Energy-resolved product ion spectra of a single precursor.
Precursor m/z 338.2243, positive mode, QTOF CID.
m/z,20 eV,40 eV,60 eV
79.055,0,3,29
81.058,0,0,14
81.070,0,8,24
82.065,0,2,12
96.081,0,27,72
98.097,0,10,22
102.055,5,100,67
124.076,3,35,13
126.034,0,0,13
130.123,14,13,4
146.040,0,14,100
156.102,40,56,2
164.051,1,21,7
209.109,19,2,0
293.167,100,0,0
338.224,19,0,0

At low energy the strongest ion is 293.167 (C16H22FN2O2+), but at high energy 146.040 (C9H5FN+) outgrows it.
What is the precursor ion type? [M+H]+
MS2 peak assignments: 293.167 C16H22FN2O2+; 209.109 C11H14FN2O+; 164.051 C9H7FNO+; 156.102 C8H14NO2+; 146.040 C9H5FN+; 130.123 C7H16NO+; 124.076 C7H10NO+; 98.097 C6H12N+
Give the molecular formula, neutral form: C18H28FN3O2
Top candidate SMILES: COCC1CCCN(C(=O)NCC(c2ccc(F)cc2)N(C)C)C1
